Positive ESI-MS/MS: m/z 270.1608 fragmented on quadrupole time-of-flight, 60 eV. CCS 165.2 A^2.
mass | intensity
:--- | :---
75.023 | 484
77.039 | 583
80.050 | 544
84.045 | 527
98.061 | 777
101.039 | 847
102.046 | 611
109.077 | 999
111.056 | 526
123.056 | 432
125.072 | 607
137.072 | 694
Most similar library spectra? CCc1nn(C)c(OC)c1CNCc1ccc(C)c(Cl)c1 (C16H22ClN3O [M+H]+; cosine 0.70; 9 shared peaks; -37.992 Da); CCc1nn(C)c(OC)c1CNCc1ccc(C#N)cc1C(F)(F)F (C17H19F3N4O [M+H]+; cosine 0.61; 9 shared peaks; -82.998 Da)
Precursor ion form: [M+H]+
Formula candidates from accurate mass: C16H19N3O (+2.6 ppm), C15H24ClNO (-4.2 ppm), C8H23N5O3S (+5.1 ppm), C10H21F2N3O3 (-5.8 ppm), C12H25ClFNO2 (-8.4 ppm); 12 CHNOPSFCl formulas within 10 ppm
Suggest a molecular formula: C16H19N3O
What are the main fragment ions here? 137.072 C7H9N2O+; 109.077 C6H9N2+; 101.039 C8H5+
Anyone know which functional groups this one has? methoxy, aniline nitrogen, benzene ring, pyrazole, alkyne
Output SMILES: C#Cc1cccc(NCc2c(CC)nn(C)c2OC)c1
